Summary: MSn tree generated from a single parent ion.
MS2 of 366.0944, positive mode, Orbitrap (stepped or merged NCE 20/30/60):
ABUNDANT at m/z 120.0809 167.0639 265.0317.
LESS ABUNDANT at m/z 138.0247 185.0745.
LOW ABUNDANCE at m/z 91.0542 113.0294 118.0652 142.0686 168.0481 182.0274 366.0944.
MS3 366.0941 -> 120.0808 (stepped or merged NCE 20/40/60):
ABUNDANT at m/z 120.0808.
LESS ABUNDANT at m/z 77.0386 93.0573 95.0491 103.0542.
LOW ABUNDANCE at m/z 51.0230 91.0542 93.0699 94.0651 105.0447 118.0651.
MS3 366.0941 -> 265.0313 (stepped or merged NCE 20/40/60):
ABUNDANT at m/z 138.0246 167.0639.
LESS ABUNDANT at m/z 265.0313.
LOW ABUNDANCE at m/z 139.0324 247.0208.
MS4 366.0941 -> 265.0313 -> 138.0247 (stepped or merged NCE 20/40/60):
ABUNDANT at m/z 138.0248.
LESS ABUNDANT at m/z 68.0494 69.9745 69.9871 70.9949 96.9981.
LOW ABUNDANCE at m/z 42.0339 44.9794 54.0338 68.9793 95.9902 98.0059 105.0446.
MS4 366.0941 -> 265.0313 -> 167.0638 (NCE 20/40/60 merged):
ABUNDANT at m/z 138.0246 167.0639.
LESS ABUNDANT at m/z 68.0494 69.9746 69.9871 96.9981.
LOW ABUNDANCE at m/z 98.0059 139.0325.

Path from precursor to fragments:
C16H20N3O3S2+ -(C8H10N2O3S2)-> C8H10N+
Ion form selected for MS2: [M+H]+
Neutral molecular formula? C16H19N3O3S2
Structural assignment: CCCc1nc(C)c(C(=O)NS(=O)(=O)N2CCc3ccccc32)s1
